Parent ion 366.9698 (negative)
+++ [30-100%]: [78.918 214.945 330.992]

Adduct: [M+Cl]-
Formula: C11H13BrN2O5
Fragments: 330.992 C11H12BrN2O5-; 214.945 C6H4BrN2O2-; 78.918 Br-
Diagnostic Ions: 78.918 = bromide
Rdbe: 6
Smiles: O=c1[nH]c(=O)n(C2CC(O)C(CO)O2)cc1C=CBr
Name: Brivudine
Instrument: Orbitrap ID-X
Collision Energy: NCE 20%
